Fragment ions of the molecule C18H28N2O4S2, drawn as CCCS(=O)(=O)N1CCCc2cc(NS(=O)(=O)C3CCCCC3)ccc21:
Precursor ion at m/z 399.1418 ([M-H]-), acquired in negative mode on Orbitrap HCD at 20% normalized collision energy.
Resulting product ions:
High (over 30%): 107.0163	291.1161
Mid (5 to 30%): 63.9617
